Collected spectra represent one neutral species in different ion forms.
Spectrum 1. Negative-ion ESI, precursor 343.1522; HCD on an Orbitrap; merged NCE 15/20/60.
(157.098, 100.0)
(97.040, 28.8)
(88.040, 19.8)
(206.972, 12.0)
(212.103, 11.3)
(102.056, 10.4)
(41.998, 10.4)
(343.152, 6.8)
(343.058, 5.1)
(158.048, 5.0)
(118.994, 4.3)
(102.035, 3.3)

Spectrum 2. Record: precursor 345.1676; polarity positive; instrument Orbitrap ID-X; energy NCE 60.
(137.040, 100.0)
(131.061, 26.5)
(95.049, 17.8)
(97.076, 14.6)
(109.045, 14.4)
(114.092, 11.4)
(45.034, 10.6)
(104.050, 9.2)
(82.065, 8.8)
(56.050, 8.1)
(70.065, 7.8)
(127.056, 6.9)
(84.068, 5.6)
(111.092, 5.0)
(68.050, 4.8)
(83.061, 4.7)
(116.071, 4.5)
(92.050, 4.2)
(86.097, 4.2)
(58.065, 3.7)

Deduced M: 344.1595 from 343.1522 as [M-H]-, 344.1603 from 345.1676 as [M+H]+.
Q: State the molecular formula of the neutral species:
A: C16H20N6O3
Q: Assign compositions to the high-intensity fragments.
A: from the [M-H]- precursor, 157.098 C7H13N2O2-; 102.056 C4H8NO2-; 88.040 C3H6NO2-; 41.998 CNO-
Q: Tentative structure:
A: COCC(=O)N1CCN(C(=O)Cn2nnnc2-c2ccccc2)CC1
